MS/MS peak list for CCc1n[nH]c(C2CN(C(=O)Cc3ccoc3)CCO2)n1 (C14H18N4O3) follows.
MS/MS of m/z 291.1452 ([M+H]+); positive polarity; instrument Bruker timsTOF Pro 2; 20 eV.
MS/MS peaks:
Short (up to 5%) | 81.034, 112.088, 153.055, 165.114, 194.082, 218.093, 273.135
Medium (5 to 30%) | 109.029, 138.067, 140.082, 152.071, 220.109
Tall (over 30%) | 183.125, 291.146
CCS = 162.7
